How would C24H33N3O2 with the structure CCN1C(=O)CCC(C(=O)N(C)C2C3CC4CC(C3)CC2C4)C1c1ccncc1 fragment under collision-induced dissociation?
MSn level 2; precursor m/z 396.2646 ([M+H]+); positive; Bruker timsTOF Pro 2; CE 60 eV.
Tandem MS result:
(203.1184 1.00) <C12H15N2O+>; (175.0871 0.79) <C10H11N2O+>; (135.1174 0.41) <C10H15+>; (93.0703 0.22) <C7H9+>; (80.0497 0.19) <C5H6N+>; (107.0859 0.13) <C8H11+>; (174.0794 0.10) <C10H10N2O+>; (130.0655 0.10) <C9H8N+>; (79.0543 0.10) <C6H7+>; (173.0714 0.09) <C10H9N2O+>;
(135.0926 0.09) <C8H11N2+>; (106.0656 0.09) <C7H8N+>; (147.0919 0.08) <C9H11N2+>; (107.0623 0.08) <C6H7N2+>; (67.0543 0.08); (105.0450 0.07) <C6H5N2+>; (161.1073 0.07) <C10H13N2+>; (132.0809 0.07) <C9H10N+>
CCS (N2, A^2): 204.1
